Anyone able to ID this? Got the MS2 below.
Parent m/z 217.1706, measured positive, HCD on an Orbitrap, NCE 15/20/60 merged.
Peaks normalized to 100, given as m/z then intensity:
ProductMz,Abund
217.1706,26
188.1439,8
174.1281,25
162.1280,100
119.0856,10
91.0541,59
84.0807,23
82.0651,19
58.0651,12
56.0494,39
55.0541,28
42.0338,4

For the [M+H]+ case the neutral comes to 217.1706 - 1.0073 = 216.1633 Da.
Only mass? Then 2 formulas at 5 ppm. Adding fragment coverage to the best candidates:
C11H21FN2O -2.2 ppm, 41%
C14H20N2 +3.1 ppm, 100%
Of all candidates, C14H20N2 explains the product ions best (+3.1 ppm, RDBE 6).
Breaking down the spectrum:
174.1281 C12H16N+, loss of C2H5N
162.1280 C11H16N+, loss of C3H5N
91.0541 C7H7+, loss of C7H14N2; benzyl/tropylium
56.0494 C3H6N+, loss of C11H15N
55.0541 C4H7+, loss of C10H14N2
Suggested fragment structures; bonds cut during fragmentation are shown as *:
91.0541 *C(*)c1ccccc1
This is GSK-LSD1 (C14H20N2): c1ccc(C2CC2NC2CCNCC2)cc1
